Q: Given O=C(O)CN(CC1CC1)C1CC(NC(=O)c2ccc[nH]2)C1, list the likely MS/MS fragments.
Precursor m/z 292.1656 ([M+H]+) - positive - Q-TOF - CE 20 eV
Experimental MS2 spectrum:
mz[70.066]=0.09 (C4H8N+),
mz[80.050]=0.04 (C5H6N+),
mz[94.029]=0.46 (C5H4NO+),
mz[122.097]=0.08 (C8H12N+),
mz[128.071]=0.04 (C6H10NO2+),
mz[130.087]=0.03 (C6H12NO2+),
mz[163.087]=1.00 (C9H11N2O+),
mz[182.118]=0.03 (C10H16NO2+),
mz[238.119]=0.10 (C11H16N3O3+),
mz[292.166]=0.22 (C15H22N3O3+)
CCS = 174.2
